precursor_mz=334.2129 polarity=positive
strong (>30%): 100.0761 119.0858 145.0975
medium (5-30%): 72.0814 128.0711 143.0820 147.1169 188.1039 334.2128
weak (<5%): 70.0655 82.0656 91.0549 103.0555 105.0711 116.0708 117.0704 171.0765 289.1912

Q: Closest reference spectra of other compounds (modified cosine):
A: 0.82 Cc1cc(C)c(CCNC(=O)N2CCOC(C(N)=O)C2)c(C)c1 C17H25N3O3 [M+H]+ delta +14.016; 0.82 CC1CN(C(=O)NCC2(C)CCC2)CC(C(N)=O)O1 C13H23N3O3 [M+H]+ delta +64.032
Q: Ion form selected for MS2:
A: [M+H]+
Q: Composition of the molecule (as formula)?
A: C18H27N3O3
Q: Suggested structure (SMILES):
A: Cc1cc(C)cc(CC(C)NC(=O)N2CC(C)OC(C(N)=O)C2)c1
Q: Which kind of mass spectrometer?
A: Bruker timsTOF Pro 2
Q: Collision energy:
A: 20/40/60 eV combined
Q: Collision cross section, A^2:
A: 175.4
